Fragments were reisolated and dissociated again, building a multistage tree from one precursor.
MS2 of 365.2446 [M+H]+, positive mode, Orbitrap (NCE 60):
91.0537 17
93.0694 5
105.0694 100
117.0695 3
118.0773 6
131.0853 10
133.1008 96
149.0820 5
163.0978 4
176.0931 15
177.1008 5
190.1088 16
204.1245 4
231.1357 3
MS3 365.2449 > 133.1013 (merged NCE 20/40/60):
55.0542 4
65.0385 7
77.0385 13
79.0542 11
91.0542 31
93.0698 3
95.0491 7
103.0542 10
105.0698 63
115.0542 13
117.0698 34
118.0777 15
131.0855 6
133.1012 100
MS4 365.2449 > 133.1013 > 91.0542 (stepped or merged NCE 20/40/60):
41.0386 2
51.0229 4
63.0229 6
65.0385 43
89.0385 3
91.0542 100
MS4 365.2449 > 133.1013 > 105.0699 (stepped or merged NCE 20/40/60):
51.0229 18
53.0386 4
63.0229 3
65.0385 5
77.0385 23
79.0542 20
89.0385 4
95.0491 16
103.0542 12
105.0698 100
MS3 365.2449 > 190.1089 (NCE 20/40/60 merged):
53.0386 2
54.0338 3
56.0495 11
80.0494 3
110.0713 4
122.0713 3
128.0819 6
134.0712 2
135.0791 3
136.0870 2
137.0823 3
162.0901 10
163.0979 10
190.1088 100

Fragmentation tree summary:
C21H29N6+ -(C11H16N6)-> C10H13+ -(C3H6)-> C7H7+
C21H29N6+ -(C11H16N6)-> C10H13+ -(C2H4)-> C8H9+
C21H29N6+ -(C12H17N)-> C9H12N5+
What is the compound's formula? C21H28N6
Propose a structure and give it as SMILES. c1cc(CN2CCN(c3cnn4c(CC)nnc4c3)CC2)ccc1C(C)C
